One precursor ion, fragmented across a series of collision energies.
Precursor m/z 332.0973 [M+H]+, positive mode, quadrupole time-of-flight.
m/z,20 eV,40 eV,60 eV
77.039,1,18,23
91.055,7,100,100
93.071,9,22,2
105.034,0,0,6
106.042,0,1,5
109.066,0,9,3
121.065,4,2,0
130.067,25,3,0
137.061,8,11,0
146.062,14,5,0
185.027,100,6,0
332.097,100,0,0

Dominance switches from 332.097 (C14H19FNO5S+) to 91.055 (C4H8FO+) across the collision energy range.
1. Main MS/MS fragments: 146.062 C6H9FNO2+, 130.067 C6H9FNO+, 93.071 C4H10FO+, 91.055 C4H8FO+, 77.039 C3H6FO+
2. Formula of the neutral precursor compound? C14H18FNO5S
3. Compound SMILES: COc1ccc(C)cc1S(=O)(=O)N1CCC(C(F)C(=O)O)C1
